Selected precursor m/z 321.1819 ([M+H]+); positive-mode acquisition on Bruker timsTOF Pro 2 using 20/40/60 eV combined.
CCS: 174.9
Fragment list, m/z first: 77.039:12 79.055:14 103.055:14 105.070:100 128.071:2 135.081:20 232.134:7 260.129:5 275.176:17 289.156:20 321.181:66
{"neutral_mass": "320.1736", "precursor_ion": "C17H25N2O4+", "fragments": "289.156 C16H21N2O3+, 135.081 C9H11O+, 105.070 C8H9+", "formula": "C17H24N2O4", "smiles": "CNC(=O)C1CCC(C(=O)O)N(Cc2cccc(COC)c2)C1"}
